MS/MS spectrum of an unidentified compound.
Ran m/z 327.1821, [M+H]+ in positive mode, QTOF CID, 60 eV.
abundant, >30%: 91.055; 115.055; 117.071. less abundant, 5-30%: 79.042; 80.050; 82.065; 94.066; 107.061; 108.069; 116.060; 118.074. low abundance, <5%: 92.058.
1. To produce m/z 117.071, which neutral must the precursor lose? C9H14N4O2
2. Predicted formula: C18H22N4O2
3. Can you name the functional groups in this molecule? amide; methoxy; benzene ring; pyrrolidine
4. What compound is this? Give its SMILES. COC1CN(C(=O)C2Cc3ccccc3C2)CC1c1cn(C)nn1
